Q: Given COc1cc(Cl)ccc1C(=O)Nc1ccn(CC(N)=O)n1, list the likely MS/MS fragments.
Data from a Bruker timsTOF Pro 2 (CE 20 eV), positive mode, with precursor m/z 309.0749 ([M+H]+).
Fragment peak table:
High, > 30 %: 169.0055 [C8H6ClO2+], 309.0755 [C13H14ClN4O3+]. Mid, 5–30 %: 264.0543 [C12H11ClN3O2+], 291.0654 [C13H12ClN4O2+]. Low, ≤ 5 %: 122.0351 [C5H4N3O+], 167.0568 [C6H7N4O2+].
Collision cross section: 171.7
